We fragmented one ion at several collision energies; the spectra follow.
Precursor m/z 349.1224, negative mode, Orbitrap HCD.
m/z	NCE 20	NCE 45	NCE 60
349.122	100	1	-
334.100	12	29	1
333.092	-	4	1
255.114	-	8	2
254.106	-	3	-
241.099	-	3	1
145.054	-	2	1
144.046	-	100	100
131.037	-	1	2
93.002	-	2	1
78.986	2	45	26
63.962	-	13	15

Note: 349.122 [C17H21N2O4S-] is the top peak at low CE, replaced by 144.046 [C9H6NO-] once the energy is high.
Selected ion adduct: [M-H]-. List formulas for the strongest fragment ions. 334.100 C16H18N2O4S-, 144.046 C9H6NO-, 78.986 CH3O2S-, 63.962 O2S-. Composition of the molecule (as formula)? C17H22N2O4S. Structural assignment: COc1ccc2[nH]cc(CC(=O)N3CCC(CS(C)(=O)=O)C3)c2c1.
